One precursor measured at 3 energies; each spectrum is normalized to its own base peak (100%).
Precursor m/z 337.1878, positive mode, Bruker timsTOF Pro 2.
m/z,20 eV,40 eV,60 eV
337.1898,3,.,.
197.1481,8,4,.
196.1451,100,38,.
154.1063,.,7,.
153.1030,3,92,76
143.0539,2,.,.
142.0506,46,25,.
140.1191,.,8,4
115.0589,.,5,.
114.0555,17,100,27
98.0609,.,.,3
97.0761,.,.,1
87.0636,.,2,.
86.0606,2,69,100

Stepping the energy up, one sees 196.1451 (C10H18N3O+) lose its lead to 86.0606 (C4H8NO+).
{"adduct": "[M+H]+", "formula": "C16H24N4O4", "smiles": "c1(C2CCCN(C(=O)CN3CCOCC3=O)C2C)nnc(CC)o1"}
